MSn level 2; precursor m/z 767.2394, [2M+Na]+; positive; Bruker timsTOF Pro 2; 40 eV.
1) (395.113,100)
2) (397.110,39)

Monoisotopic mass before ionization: 372.1241
Formula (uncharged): C20H21ClN2O3
